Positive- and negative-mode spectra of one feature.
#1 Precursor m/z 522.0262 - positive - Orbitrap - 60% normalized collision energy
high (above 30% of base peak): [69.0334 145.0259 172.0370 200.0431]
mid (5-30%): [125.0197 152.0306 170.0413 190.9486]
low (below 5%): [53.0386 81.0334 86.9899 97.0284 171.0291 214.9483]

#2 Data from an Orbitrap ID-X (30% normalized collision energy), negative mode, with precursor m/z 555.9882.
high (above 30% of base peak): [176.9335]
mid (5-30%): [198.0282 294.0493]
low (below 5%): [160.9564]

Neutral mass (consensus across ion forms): 521.0189 from 522.0262 as [M+H]+, 521.0188 from 555.9882 as [M+Cl]-
Top-ranked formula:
C20H16Cl2F3N3O4S
Fragment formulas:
from the [M+Cl]- precursor, 198.0282 C8H3F3N3-; 176.9335 C6H3Cl2S-
How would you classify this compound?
Azoles / Triazoles
Resolved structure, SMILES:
OCC1OC(Sc2ccc(Cl)c(Cl)c2)C(O)C(n2cc(-c3cc(F)c(F)c(F)c3)nn2)C1O
